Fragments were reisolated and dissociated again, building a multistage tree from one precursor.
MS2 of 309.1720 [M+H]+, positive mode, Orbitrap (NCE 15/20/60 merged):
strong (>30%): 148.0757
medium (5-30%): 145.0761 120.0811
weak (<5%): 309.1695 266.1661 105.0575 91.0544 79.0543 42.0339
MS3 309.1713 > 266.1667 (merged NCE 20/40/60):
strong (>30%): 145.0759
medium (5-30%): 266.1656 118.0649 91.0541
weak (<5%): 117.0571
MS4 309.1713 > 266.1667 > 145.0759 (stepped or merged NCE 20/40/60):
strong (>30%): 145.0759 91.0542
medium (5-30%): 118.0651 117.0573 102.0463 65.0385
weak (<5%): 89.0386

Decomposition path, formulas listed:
C18H21N4O+ -(CHNO)-> C17H20N3+ -(C8H11N)-> C9H9N2+
Question: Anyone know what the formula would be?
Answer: C18H20N4O
Question: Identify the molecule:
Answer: 4-(DIMETHYLAMINO)-N-[(1-METHYL-1H-INDAZOL-3-YL)METHYL]BENZAMIDE
Question: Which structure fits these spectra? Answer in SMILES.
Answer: CN(C)c1ccc(C(=O)NCc2nn(C)c3ccccc23)cc1
